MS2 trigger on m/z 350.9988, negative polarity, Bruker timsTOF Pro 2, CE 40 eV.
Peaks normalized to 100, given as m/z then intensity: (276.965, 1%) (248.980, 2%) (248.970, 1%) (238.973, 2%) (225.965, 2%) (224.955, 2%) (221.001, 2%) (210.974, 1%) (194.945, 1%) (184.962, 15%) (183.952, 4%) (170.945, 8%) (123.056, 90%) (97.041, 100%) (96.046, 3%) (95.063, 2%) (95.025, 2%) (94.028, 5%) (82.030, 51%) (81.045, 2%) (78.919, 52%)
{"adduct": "[M-H]-", "precursor_ion": "C14H12BrN2O4-", "fragments": "184.962 C7H6BrO-; 183.952 C7H5BrO-; 170.945 C6H4BrO-; 123.056 C6H7N2O-; 97.041 C4H5N2O-; 94.028 C5H4NO-; 82.030 C4H4NO-; 78.919 Br-", "diagnostic_ions": "78.919 = bromide", "formula": "C14H13BrN2O4", "groups": "carboxylic acid, tertiary amine, benzene ring, aryl bromide", "smiles": "c1c(Br)ccc2c1CN(Cc1nc(C(=O)O)co1)CCO2"}
